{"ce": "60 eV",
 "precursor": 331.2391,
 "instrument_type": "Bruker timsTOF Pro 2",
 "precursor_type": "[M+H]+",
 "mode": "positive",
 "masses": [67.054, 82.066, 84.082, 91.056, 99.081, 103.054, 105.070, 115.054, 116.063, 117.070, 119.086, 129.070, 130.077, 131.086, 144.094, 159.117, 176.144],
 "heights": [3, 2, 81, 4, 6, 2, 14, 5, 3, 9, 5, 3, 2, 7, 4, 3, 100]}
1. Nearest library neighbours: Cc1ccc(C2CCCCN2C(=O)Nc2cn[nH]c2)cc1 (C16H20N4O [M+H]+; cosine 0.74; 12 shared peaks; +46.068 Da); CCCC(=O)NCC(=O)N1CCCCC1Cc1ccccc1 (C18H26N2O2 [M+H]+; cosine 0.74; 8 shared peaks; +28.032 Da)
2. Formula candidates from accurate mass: C17H31FN2O3 (-0.1 ppm), C18H35O3P (-1.7 ppm), C20H30N2O2 (+3.3 ppm); 13 CHNOPSFCl formulas within 10 ppm
3. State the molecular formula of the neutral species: C20H30N2O2
4. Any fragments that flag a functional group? 91.056 = benzyl/tropylium; 84.082 = tetrahydropyridinium (piperidine type)
5. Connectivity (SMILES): c1(C)ccccc1C1CCN(C(=O)CNC(=O)CC(C)(C)C)CC1
